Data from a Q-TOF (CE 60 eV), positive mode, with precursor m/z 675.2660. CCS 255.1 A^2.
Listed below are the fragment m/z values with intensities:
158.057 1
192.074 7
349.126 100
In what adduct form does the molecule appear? [2M+Na]+. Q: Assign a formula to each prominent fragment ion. 192.074 C7H11N3NaO2+. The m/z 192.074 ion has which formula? C7H11N3NaO2+. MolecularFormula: C17H18N4O3. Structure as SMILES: Cc1ccc2cc(C(=O)N3CCOC(c4nnc(C)o4)C3)[nH]c2c1.
